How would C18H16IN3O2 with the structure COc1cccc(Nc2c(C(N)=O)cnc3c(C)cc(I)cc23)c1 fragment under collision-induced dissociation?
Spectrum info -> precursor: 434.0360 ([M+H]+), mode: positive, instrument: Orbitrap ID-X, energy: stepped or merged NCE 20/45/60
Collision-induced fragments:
290.105 / 100 | 247.087 / 50 | 434.036 / 41 | 275.082 / 28 | 417.009 / 18 | 373.991 / 12 | 261.102 / 9 | 289.097 / 7 | 219.092 / 5 | 260.094 / 4
